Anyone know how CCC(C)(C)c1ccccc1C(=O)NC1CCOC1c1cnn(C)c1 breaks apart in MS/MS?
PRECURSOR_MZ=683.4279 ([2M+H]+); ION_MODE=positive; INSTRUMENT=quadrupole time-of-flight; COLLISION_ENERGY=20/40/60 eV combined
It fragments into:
S [30-100%]: [175.111 [C12H15O+] 157.101 [C12H13+]]
Ion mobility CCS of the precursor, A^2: 271.5
